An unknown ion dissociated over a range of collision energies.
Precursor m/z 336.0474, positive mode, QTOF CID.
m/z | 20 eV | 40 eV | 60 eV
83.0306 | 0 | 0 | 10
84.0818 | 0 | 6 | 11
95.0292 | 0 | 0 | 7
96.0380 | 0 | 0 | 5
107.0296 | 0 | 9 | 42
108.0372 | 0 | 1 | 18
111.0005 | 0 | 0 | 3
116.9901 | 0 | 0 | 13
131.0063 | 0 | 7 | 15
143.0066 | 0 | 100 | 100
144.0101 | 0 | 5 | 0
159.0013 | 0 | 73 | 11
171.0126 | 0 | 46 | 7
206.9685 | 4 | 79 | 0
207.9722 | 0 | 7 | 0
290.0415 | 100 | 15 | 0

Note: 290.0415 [C12H14ClFNO2S+] is the top peak at low CE, replaced by 143.0066 [C7H5ClF+] once the energy is high.
adduct	[M+H]+
fragments	290.0415 C12H14ClFNO2S+; 206.9685 C7H5ClFO2S+; 143.0066 C7H5ClF+; 131.0063 C6H5ClF+; 108.0372 C7H5F+; 107.0296 C7H4F+; 84.0818 C5H10N+
formula	C13H15ClFNO4S
smiles	Cc1cc(S(=O)(=O)N2CCCCC2C(=O)O)c(Cl)cc1F
name	1-(2-chloro-4-fluoro-5-methylbenzenesulfonyl)piperidine-2-carboxylic acid
